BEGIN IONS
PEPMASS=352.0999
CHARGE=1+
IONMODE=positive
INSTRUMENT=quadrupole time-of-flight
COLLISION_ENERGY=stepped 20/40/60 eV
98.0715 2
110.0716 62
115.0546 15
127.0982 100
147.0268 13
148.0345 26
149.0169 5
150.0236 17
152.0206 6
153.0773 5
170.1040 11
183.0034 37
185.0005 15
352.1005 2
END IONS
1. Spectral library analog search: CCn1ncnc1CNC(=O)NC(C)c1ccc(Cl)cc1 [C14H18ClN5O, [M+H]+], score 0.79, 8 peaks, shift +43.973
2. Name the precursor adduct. [M+H]+
3. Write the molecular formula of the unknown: C15H18ClN5OS
4. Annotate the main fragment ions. 183.0034 C9H8ClS+; 127.0982 C5H11N4+; 110.0716 C5H8N3+
5. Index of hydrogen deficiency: 9
6. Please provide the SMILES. CCc1nc(CNC(=O)NC2CCSc3ccc(Cl)cc32)n[nH]1
